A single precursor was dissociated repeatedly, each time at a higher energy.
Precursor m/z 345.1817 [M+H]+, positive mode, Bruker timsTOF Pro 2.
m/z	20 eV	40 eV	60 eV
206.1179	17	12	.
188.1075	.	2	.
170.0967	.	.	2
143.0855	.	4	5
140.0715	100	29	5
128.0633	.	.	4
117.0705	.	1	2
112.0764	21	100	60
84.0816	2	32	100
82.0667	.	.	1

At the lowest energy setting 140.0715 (C7H10NO2+) is the base peak; at the highest, 84.0816 (C5H10N+) is.
Elemental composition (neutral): C19H24N2O4
Please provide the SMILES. O=C(O)c1ccccc1C1CCN(C(=O)CN2CCCCC2=O)CC1
